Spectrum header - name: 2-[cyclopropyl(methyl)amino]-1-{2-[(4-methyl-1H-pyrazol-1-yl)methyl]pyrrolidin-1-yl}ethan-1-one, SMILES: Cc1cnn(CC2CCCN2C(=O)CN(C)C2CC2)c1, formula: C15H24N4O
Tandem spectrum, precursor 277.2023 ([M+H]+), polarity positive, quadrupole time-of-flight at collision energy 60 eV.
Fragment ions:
68.050|0.07 = C4H6N+
69.057|0.04 = C4H7N+
82.065|0.05 = C5H8N+
84.081|1.00 = C5H10N+
94.065|0.02 = C6H8N+
95.060|0.06 = C5H7N2+
Collision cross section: 163.6
